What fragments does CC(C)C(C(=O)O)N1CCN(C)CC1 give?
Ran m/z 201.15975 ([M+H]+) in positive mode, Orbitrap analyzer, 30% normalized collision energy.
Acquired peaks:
58.06515  0.048 <C3H8N+>
70.06512  0.174 <C4H8N+>
98.08396  0.030 <C5H10N2+>
100.09956  0.025 <C5H12N2+>
101.10742  0.054 <C5H13N2+>
112.11220  0.155 <C7H14N+>
155.15443  1.000 <C9H19N2+>
201.16014  0.128 <C10H21N2O2+>
